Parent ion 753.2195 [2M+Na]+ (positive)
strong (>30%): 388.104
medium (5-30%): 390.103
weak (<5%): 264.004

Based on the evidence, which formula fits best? C17H20ClN3O4
Annotated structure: c1cc(Cl)cc2oc(=O)n(CCC(=O)N(C)C3(C(N)=O)CCCC3)c12
Instrument: Bruker timsTOF Pro 2
Energy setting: 60 eV
CCS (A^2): 261.9
